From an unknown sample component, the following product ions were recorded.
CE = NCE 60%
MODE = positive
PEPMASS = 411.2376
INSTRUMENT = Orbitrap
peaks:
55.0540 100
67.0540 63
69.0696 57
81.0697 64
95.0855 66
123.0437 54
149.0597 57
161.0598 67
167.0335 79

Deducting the [M+H]+ adduct from the precursor gives 411.2376 - 1.0073 = 410.2303 Da.
Against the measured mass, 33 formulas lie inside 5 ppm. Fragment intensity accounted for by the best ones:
C16H27FN10O2 +0.2 ppm, 87%
C22H34O7 -0.3 ppm, 100%
C23H38O2S2 -2.4 ppm, 87%
C23H30N4O3 -3.6 ppm, 87%
For C22H34O7, m/z 167.0335 corresponds to C8H7O4+; C23H38O2S2 offers no such fragment.
The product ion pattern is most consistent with C22H34O7 (mass error -0.3 ppm, RDBE 6).
Reading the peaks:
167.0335 C8H7O4+, loss of C14H28O3
161.0598 C10H9O2+, loss of C12H26O5
95.0855 C7H11+, loss of C15H24O7
81.0697 C6H9+, loss of C16H26O7
55.0540 C4H7+, loss of C18H28O7
What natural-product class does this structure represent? Shikimates and Phenylpropanoids; Phenolic acids (C6-C1)
Identity: 2-[(2R,12S)-2-acetyloxy-12-hydroxytridecyl]-4,6-dihydroxybenzoic acid, C22H34O7, structure CC(=O)OC(CCCCCCCCCC(C)O)Cc1cc(O)cc(O)c1C(=O)O.
